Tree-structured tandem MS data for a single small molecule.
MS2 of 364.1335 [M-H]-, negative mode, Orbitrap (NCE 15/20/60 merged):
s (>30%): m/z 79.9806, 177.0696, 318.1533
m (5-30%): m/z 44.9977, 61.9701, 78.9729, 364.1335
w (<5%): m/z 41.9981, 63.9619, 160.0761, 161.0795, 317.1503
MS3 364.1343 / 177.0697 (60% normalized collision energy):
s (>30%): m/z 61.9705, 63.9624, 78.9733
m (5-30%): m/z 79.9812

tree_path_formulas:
C17H22N3O4S-, minus C11H9NO2 gives C6H13N2O2S-
Formula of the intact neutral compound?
C17H23N3O4S
What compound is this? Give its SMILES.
Cc1oc2ccccc2c1CNC(=O)N1CCC(CS(N)(=O)=O)CC1
